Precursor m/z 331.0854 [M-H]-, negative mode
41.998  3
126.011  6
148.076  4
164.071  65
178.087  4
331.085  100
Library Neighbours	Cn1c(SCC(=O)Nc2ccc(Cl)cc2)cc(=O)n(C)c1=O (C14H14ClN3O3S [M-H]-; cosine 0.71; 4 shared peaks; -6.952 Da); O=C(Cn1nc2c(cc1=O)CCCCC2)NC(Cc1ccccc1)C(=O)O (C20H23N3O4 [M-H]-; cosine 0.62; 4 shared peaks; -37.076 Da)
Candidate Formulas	C17H17ClN2O3 (-0.3 ppm), C10H16F4N4O2S (-1.0 ppm), C13H21ClF3O2P (+2.1 ppm), C12H20ClF3N2OS (-3.1 ppm); 36 CHNOPSFCl formulas within 5 ppm
Formula	C17H17ClN2O3
Fragments	178.087 C10H12NO2-, 148.076 C9H10NO-, 126.011 C6H5ClN-, 41.998 CNO-
Diagnostic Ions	41.998 = cyanate
Smiles	O=C(CN1C(=O)C2C3CCC(C3)C2C1=O)Nc1cccc(Cl)c1
Instrument	Orbitrap ID-X
Collision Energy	NCE 20/60 merged
